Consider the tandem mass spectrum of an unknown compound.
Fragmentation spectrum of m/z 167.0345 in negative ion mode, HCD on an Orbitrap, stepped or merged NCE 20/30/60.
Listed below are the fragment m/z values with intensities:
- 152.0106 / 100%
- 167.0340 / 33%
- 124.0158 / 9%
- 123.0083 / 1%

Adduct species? [M-H]-. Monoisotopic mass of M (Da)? 168.0423. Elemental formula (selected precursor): C8H7O4-. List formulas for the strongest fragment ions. 152.0106 C7H4O4-; 124.0158 C6H4O3-. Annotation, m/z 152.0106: C7H4O4-. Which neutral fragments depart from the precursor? CH3 (a methyl radical) to 152.0106. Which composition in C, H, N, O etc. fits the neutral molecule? C8H8O4. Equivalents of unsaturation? 5. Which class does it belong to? Benzenoids > Phenols. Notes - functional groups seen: aldehyde; phenol; methoxy; benzene ring. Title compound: 3,4-Dihydroxy-5-methoxybenzaldehyde. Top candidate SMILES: COc1cc(C=O)cc(O)c1O.
